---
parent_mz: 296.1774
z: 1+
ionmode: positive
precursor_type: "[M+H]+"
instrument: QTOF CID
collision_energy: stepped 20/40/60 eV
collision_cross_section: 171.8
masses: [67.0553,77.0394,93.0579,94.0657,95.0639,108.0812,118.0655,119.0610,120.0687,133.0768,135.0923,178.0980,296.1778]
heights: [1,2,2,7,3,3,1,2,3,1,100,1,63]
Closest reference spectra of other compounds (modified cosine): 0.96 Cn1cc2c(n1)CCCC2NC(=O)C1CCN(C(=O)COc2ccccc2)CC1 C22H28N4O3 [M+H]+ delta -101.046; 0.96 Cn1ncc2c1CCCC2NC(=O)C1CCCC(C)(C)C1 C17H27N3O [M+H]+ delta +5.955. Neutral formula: C15H22FN3O2. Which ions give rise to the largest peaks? 94.0657 C6H8N+. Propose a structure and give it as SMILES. Cn1cc2c(n1)CCCC2NC(=O)C1(CF)CCOCC1.
